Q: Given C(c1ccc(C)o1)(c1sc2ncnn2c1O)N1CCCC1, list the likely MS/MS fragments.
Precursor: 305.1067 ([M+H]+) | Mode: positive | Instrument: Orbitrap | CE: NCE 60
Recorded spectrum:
strong (>30%): 72.081 151.033 179.028 206.039
medium (5-30%): 121.052 134.006 135.055 137.006 138.014 148.063 152.017 163.020
weak (<5%): 93.057 109.011 133.029 164.028
